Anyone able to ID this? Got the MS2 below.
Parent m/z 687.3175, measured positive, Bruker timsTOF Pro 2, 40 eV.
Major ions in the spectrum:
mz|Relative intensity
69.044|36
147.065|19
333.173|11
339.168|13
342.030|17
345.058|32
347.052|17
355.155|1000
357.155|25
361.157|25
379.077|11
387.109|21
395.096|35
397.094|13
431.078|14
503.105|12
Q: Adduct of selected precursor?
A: [2M+Na]+
Q: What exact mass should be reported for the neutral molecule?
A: 332.1637
Q: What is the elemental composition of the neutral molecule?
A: C20H20N4O
Q: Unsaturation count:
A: 13
Q: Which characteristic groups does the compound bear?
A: amide; benzene ring
Q: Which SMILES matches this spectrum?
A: O=C(CCn1cncn1)N1Cc2ccccc2C(c2ccccc2)C1
